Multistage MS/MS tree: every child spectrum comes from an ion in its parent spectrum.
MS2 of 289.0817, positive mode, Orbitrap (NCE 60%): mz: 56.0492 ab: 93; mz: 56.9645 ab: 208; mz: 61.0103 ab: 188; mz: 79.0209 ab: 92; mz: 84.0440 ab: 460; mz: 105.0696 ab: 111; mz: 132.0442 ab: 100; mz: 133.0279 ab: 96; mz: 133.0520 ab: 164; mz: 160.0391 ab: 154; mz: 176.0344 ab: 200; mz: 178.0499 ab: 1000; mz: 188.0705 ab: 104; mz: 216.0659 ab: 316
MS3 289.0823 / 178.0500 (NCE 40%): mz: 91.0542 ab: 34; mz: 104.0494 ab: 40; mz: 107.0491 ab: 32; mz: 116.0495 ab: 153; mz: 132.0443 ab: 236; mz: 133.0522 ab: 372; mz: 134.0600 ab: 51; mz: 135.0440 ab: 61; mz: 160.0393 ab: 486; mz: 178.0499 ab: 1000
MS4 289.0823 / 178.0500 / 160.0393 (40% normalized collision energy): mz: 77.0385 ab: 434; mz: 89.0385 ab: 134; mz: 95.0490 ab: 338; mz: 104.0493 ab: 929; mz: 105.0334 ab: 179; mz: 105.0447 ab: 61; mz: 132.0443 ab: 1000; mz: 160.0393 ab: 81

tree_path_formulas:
C14H13N2O5+, minus C5H5NO2 gives C9H8NO3+, minus H2O gives C9H6NO2+
Adduct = [M+H]+
Formula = C14H12N2O5
Smiles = O=C1CCC(N2Cc3ccc(C(=O)O)cc3C2=O)C(=O)N1
